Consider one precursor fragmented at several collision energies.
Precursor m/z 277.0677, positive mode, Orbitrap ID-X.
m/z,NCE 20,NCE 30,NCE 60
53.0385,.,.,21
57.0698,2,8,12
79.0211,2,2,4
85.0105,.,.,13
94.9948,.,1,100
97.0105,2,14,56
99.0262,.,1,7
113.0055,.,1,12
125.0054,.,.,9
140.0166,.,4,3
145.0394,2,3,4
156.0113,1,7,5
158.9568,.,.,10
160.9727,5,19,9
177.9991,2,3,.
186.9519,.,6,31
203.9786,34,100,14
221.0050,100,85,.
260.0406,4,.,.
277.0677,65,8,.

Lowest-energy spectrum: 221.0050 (C6H9N2O3S2+) on top. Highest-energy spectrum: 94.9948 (C5H3S+) on top.
Identify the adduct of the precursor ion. [M+H]+. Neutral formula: C10H16N2O3S2. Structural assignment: C(C)(CC)NC(=O)c1cc(S(N)(=O)=O)c(C)s1.
